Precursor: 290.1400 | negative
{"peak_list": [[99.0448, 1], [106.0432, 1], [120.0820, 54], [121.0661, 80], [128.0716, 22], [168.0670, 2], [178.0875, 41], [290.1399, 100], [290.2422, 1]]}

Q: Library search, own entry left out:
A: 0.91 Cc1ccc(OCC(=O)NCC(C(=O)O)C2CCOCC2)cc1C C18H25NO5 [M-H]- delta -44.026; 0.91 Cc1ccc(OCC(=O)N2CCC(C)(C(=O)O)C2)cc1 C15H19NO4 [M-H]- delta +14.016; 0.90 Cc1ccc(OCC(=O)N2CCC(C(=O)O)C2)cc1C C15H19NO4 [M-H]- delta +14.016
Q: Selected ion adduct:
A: [M-H]-
Q: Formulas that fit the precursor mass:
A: C16H21NO4 (+0.7 ppm), C9H21N7O2S (-1.6 ppm), C17H17N5 (-3.8 ppm); 17 CHNOPSFCl formulas within 10 ppm
Q: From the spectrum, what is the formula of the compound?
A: C16H21NO4
Q: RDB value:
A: 7
Q: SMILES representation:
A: Cc1ccc(C)c(OCC(=O)NCC2(C(=O)O)CCC2)c1
Q: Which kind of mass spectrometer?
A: Bruker timsTOF Pro 2
Q: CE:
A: 20/40/60 eV combined
Q: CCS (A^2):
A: 173.5
